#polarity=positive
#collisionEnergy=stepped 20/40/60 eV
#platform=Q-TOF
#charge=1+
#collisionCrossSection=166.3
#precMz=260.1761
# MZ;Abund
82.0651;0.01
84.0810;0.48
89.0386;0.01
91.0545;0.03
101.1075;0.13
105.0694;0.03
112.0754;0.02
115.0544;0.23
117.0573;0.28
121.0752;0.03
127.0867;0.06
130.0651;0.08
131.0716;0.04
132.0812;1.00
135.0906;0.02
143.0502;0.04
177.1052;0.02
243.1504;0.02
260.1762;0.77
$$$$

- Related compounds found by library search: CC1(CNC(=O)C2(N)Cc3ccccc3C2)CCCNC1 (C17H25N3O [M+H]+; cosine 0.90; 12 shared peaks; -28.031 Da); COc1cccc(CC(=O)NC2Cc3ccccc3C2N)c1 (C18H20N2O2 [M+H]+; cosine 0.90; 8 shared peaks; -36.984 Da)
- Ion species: [M+H]+
- Candidate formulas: C15H21N3O (+1.4 ppm), C12H22FN3O2 (-3.0 ppm), C13H26NO2P (-5.0 ppm), C10H21F4N3 (+6.4 ppm), C8H18FN9 (+7.3 ppm); 6 CHNOPSFCl formulas within 10 ppm
- Top-ranked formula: C15H21N3O
- SMILES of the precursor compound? c1ccc2c(c1)CC(N)(C(=O)N1CCCC(N)C1)C2
- What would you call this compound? 1-(2-amino-2,3-dihydro-1H-indene-2-carbonyl)piperidin-3-amine
